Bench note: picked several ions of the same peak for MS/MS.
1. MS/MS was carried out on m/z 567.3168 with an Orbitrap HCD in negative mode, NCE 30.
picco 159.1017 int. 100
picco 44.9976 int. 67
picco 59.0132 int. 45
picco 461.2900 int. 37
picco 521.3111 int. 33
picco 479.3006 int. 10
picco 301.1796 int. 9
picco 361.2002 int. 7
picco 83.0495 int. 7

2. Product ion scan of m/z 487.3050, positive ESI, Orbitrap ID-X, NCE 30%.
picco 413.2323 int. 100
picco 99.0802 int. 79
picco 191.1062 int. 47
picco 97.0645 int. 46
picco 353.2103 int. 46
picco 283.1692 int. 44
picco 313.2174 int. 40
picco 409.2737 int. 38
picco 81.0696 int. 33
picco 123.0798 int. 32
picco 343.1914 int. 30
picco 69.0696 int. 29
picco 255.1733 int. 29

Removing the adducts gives 522.3186 from 567.3168 as [M+HCOO]-; 522.3189 from 487.3050 as [M+H-2H2O]+.
Q: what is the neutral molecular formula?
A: C29H46O8
Q: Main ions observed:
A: from the [M+H-2H2O]+ precursor, 413.2323 C25H33O5+; 353.2103 C23H29O3+; 191.1062 C12H15O2+; 99.0802 C6H11O+; 97.0645 C6H9O+
Q: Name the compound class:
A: Lipids and lipid-like molecules > Steroids and steroid derivatives
Q: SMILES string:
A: CC(=O)OC1CC2C(=O)C=C3C(CCC4(C)C(C(C)(O)C(O)CCC(C)(C)O)CCC34O)C2(C)CC1O
Q: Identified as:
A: 3-O-Acetyl-20-hydroxyecdysone
Q: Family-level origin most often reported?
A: Asteraceae
